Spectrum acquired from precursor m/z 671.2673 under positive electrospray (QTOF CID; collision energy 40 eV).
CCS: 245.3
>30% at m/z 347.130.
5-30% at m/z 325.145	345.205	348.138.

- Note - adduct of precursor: [2M+Na]+
- Write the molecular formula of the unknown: C18H17FN4O
